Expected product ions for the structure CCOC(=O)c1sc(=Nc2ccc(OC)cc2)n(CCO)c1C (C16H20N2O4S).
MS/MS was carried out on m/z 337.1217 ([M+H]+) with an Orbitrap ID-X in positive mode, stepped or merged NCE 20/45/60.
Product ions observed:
129.0113	6
129.9954	8
142.0497	7
157.0063	7
176.0375	13
247.0532	6
249.0324	15
250.0399	10
264.0561	8
265.0637	59
309.0903	47
337.1216	100
